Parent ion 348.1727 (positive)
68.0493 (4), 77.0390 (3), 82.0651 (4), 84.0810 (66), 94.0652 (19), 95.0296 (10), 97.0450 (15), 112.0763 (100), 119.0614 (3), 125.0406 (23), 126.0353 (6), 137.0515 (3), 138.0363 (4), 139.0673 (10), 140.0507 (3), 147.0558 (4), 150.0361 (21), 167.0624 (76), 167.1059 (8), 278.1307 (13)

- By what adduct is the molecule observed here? [M+H]+
- Formula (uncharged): C18H22FN3O3
- Major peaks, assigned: 278.1307 C14H17FN3O2+; 167.0624 C8H8FN2O+; 125.0406 C7H6FO+; 112.0763 C6H10NO+; 97.0450 C6H6F+; 95.0296 C6H4F+; 94.0652 C6H8N+; 84.0810 C5H10N+
- Which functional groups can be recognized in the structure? amide; benzene ring; piperidine; aryl fluoride
- Structure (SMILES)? CC(C)C(=O)N1CCC(c2nc(COc3ccc(F)cc3)no2)CC1
- Structure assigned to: 1-(4-{3-[(4-fluorophenoxy)methyl]-1,2,4-oxadiazol-5-yl}piperidin-1-yl)-2-methylpropan-1-one
- Instrument: Bruker timsTOF Pro 2
- Collision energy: 40 eV
- CCS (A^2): 174.6
